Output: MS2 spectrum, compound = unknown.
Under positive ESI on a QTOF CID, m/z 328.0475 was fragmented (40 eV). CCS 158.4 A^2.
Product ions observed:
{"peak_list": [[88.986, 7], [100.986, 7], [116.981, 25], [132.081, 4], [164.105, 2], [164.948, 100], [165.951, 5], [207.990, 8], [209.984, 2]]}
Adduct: [M+H]+
Formula: C14H14FNO3S2
Smiles: O=S(=O)(c1sccc1F)N1CCOCC1c1ccccc1
